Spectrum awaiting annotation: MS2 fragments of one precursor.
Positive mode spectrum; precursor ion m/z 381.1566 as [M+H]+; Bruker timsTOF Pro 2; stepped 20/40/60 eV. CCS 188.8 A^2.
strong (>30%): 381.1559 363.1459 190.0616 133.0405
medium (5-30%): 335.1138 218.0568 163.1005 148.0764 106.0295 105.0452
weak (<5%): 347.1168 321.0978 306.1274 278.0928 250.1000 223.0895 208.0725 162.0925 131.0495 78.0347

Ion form [M+H]+; neutral M computed as 381.1566 - 1.0073 = 380.1493.
Considering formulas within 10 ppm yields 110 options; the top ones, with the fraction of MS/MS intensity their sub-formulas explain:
C13H20N10O2S +0.5 ppm, 99%
C18H25N2O5P -2.1 ppm, 100%
C20H20N4O4 +2.3 ppm, 100%
C18H22F2N4OS +2.9 ppm, 100%
Candidate C20H20N4O4 preferred (+2.3 ppm, RDBE 13); candidates such as C18H25N2O5P achieve the same coverage only with more heteroatom kinds.
Assigned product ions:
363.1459 C20H19N4O3+, loss of water (H2O)
335.1138 C18H15N4O3+, loss of C2H6O
190.0616 C9H8N3O2+, loss of C11H13NO2
148.0764 C9H10NO+, loss of C11H11N3O3
106.0295 C6H4NO+, loss of C14H17N3O3
The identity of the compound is c12cccc(O)c1N(C(=O)c1ccc3c(=O)n(C)c(=O)n(C)c3n1)CCC2C, formula C20H20N4O4.
